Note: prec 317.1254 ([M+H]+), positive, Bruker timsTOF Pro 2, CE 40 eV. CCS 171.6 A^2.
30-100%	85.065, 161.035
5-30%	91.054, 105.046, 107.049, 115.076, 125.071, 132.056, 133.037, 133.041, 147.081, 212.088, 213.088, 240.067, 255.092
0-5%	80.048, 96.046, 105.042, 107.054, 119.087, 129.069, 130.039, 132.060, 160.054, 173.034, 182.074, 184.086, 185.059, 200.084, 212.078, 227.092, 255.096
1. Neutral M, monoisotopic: 316.1172
2. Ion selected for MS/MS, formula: C15H17N4O4+
3. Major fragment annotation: 255.092 C13H11N4O2+; 133.041 C7H5N2O+; 125.071 C6H9N2O+; 115.076 C6H11O2+; 105.046 C6H5N2+; 85.065 C5H9O+
4. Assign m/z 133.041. C7H5N2O+
5. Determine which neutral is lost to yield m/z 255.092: C2H6O2
6. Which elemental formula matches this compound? C15H16N4O4
7. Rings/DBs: 10
8. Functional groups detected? methoxy, benzene ring, imidazole
9. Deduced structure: COC1(c2noc(-c3cccc4[nH]c(=O)[nH]c34)n2)CCOCC1
